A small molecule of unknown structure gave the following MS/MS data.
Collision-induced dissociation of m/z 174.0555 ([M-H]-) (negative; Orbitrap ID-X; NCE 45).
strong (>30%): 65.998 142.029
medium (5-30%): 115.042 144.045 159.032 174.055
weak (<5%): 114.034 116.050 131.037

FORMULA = C10H9NO2
NAME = Methyl indole-3-carboxylate
SMILES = COC(=O)c1c[nH]c2ccccc12
